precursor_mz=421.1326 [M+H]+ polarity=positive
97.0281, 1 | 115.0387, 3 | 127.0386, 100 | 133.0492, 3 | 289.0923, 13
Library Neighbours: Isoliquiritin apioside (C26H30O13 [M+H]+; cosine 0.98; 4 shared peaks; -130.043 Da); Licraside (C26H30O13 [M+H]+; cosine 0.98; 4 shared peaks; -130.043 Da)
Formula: C17H24O12
Fragments: 289.0923 C12H17O8+, 133.0492 C5H9O4+, 127.0386 C6H7O3+
Rdbe: 6
Class: Organooxygen compounds / Carbohydrates and carbohydrate conjugates
Groups: alcohol, glycoside
Smiles: Cc1occc(=O)c1OC1OC(COC2OCC(O)(CO)C2O)C(O)C(O)C1O
Instrument: Orbitrap ID-X
Collision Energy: NCE 20%
